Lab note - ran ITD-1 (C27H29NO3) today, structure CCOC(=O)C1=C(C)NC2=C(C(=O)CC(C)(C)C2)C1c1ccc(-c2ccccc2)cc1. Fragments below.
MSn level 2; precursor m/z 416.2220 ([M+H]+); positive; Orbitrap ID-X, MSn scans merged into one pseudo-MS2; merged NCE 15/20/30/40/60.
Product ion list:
major (above 30% of base peak): 262.144 [C15H20NO3+], 234.113 [C13H16NO3+]
moderate (5-30%): 178.050 [C9H8NO3+], 150.055 [C8H8NO2+], 122.060 [C7H8NO+]
minor (below 5%): 216.102 [C13H14NO2+], 188.107 [C12H14NO+], 119.086 [C9H11+]
